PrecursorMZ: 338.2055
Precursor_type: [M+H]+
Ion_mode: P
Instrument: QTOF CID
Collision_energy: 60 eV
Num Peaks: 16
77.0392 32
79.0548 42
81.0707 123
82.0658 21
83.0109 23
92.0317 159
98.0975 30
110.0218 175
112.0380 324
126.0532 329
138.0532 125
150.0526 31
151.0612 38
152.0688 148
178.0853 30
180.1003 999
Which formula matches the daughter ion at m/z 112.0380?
C3H5F3N+
Which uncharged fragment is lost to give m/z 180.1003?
C7H14N2O2
Neutral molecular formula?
C15H26F3N3O2
What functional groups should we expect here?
alcohol; tertiary amine; urea; piperidine; trifluoromethyl
Exam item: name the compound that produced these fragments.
3-[(1r,4r)-4-hydroxycyclohexyl]-1-{[1-(2,2,2-trifluoroethyl)piperidin-4-yl]methyl}urea
Putative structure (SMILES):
C1CN(CC(F)(F)F)CCC1CNC(=O)NC1CCC(O)CC1
